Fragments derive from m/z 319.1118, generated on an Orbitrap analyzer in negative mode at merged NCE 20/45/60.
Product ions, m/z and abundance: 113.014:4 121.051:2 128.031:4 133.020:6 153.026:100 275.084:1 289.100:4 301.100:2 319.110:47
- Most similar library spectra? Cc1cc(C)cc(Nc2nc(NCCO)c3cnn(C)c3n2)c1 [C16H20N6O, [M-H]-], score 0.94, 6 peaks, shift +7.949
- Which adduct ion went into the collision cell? [M-H]-
- Anyone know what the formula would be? C14H14F2N6O
- Peak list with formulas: 289.100 C13H11F2N6-, 128.031 C6H4F2N-
- NEUTRAL_LOSSES: CH2O (formaldehyde) to 289.100
- Structure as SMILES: Cn1ncc2c(NCCO)nc(Nc3ccc(F)c(F)c3)nc21
